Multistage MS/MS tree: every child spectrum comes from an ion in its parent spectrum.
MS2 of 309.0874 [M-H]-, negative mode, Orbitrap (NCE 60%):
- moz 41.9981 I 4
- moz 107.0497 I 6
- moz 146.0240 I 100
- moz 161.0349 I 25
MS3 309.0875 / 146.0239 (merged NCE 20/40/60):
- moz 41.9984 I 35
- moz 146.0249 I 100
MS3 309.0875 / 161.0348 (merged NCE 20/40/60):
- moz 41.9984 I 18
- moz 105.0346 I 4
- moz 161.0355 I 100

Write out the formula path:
C17H13N2O4-, minus C9H9NO2 gives C8H4NO2-
C17H13N2O4-, minus C9H8O2 gives C8H5N2O2-
Which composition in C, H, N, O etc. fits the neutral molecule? C17H14N2O4. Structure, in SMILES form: Cc1ccccc1OCC(=O)NN1C(=O)c2ccccc2C1=O. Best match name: N-(1,3-dioxo-1,3-dihydro-2H-isoindol-2-yl)-2-(2-methylphenoxy)acetamide.
